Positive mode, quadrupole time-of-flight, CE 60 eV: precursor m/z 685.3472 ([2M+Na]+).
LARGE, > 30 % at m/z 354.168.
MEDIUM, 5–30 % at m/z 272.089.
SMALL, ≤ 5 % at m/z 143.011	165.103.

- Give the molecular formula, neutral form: C19H25NO4
- Main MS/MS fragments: 354.168 C19H25NNaO4+; 272.089 C13H15NNaO4+
- Name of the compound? 1-[2-(cyclohexyloxy)benzoyl]piperidine-4-carboxylic acid
- Please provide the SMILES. O=C(O)C1CCN(C(=O)c2ccccc2OC2CCCCC2)CC1
